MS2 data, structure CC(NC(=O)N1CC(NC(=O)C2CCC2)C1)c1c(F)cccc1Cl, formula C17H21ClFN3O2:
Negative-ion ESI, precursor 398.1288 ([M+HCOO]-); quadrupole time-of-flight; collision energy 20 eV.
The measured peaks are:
153.1032/24 C8H13N2O-
178.0985/12 C9H12N3O-
178.1026/7
332.1174/33 C17H19ClN3O2-
338.0995/7
352.1242/100 C17H20ClFN3O2-
CCS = 196.5
